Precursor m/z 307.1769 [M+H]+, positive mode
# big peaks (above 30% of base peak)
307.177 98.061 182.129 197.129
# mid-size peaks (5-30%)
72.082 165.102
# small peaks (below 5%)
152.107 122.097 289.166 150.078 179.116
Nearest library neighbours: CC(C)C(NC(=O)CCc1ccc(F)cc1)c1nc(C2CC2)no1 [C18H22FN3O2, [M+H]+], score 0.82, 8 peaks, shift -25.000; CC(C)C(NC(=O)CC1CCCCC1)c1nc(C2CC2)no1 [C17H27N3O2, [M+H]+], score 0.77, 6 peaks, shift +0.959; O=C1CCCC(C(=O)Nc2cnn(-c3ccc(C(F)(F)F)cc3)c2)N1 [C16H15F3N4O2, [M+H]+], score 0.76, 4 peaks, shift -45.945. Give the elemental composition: C15H22N4O3. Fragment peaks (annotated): 197.129 C10H17N2O2+, 182.129 C9H16N3O+, 165.102 C9H13N2O+, 98.061 C5H8NO+, 72.082 C4H10N+. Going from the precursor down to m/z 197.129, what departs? C5H6N2O. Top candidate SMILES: CC(C)C(NC(=O)C1CCCC(=O)N1)c1nc(C2CC2)no1. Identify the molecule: (2R)-N-[1-(3-cyclopropyl-1,2,4-oxadiazol-5-yl)-2-methylpropyl]-6-oxopiperidine-2-carboxamide. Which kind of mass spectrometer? Bruker timsTOF Pro 2. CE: 20 eV. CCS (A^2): 180.1.
